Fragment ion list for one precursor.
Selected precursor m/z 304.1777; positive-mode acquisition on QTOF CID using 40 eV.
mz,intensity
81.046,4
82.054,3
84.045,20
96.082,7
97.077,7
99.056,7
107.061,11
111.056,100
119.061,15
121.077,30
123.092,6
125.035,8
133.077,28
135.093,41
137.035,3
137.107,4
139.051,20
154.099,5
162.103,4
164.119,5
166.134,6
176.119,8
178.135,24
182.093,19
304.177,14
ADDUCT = [M+H]+
FORMULA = C15H21N5O2
NAME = 2-[({5H,6H,7H,8H-imidazo[1,2-a]pyridin-6-yl}methyl)(methyl)amino]-N-(5-methyl-1,2-oxazol-3-yl)acetamide
SMILES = Cc1cc(NC(=O)CN(C)CC2CCc3nccn3C2)no1
